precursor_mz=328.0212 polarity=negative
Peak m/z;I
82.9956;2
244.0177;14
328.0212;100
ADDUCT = [M-H]-
FORMULA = C15H11N3O2S2
PRECURSOR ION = C15H10N3O2S2-
FRAGMENTS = 244.0177 C11H6N3O2S-
GROUPS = amide, pyridine, thiophene
SMILES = O=C(Nc1cccc(NC(=O)c2cccs2)n1)c1cccs1
INSTRUMENT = Orbitrap ID-X
COLLISION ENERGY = 20% (normalized)
